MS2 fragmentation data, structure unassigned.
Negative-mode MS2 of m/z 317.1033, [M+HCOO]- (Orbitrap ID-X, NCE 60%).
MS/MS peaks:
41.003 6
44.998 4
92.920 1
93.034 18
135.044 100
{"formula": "C16H16O4", "name": "Loureirin C", "smiles": "c1cc(O)ccc1C(=O)CCc1ccc(O)cc1OC", "main_genus": "Dracaena"}
